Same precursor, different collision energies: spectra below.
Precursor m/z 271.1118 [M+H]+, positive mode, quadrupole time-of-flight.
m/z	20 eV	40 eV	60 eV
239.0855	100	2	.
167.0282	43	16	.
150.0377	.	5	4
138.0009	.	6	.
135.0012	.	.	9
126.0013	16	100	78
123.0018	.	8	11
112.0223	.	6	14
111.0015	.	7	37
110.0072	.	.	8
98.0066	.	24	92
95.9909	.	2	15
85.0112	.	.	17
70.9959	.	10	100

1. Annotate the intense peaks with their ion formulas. 239.0855 C11H15N2O2S+, 167.0282 C7H7N2OS+, 126.0013 C5H4NOS+, 123.0018 C5H3N2S+, 112.0223 C5H6NS+, 111.0015 C4H3N2S+, 98.0066 C4H4NS+, 95.9909 C4H2NS+
2. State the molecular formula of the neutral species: C12H18N2O3S
3. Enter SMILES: n1csc(C(=O)N2CCOCC2(C)C)c1COC
